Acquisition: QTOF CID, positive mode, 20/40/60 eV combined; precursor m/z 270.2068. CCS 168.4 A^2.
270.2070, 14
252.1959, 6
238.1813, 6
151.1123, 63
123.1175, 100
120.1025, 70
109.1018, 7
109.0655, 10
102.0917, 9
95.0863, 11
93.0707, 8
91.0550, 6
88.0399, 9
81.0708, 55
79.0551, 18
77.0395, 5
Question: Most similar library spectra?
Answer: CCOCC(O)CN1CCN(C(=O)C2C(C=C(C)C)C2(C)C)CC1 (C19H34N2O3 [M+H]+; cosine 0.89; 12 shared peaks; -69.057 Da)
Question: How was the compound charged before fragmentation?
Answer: [M+H]+
Question: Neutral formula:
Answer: C15H27NO3
Question: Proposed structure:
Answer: COCC(O)CN(C)C(=O)C1C(C=C(C)C)C1(C)C
